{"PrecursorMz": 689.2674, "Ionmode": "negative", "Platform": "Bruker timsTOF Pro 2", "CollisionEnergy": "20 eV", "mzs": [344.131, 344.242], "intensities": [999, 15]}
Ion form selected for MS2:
[2M-H]-
Based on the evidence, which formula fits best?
C19H20FNO4
Which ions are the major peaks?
344.131 C19H19FNO4-
